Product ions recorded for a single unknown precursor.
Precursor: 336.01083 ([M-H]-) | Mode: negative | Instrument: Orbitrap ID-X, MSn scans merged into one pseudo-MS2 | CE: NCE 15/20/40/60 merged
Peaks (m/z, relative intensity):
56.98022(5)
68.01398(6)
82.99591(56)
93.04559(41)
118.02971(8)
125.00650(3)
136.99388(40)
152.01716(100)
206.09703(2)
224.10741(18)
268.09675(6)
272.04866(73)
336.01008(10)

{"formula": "C13H11N3O4S2", "smiles": "CN1C(C(=O)Nc2ccccn2)=C(O)c2sccc2S1(=O)=O", "name": "tenoxicam"}
